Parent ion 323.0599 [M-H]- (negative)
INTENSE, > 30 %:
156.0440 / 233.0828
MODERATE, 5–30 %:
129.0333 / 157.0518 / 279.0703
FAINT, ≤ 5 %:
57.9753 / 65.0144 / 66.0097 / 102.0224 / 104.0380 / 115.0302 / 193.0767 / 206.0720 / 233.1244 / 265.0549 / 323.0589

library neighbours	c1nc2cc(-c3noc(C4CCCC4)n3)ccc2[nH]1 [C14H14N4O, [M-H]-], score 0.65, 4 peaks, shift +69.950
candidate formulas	C15H16O6S (+1.3 ppm), C9H15ClFN6O2P (+1.6 ppm), C16H12N4O2S (-2.8 ppm), C16H18ClO3P (-3.2 ppm), C16H9F5N2 (-4.4 ppm); 45 CHNOPSFCl formulas within 5 ppm
formula	C16H12N4O2S
neutral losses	CO2 (carbon dioxide) to 279.0703
smiles	c1ccc2c(c1)n(-c1ccccc1)c1nnc(SCC(=O)O)n21
instrument	Orbitrap ID-X, MSn scans merged into one pseudo-MS2
collision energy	NCE 15/20/40/60 merged
